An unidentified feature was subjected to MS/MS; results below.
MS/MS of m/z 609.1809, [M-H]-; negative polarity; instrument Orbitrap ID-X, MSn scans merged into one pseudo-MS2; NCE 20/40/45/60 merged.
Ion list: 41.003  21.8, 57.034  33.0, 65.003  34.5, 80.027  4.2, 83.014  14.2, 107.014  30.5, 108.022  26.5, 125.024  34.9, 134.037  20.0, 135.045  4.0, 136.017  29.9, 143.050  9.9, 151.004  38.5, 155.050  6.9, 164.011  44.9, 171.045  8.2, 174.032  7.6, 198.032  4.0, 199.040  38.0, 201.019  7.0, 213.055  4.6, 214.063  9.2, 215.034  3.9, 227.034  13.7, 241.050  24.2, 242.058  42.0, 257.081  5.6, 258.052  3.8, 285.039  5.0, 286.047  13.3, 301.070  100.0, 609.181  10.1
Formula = C28H34O15
Np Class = Shikimates and Phenylpropanoids > Flavonoids
Groups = ketone; phenol; alcohol; methoxy; glycoside; benzene ring
Smiles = COc1ccc(C2CC(=O)c3c(O)cc(OC4OC(CO)C(O)C(O)C4OC4OC(C)C(O)C(O)C4O)cc3O2)cc1O
Name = Neohesperidin
Main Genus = Citrus
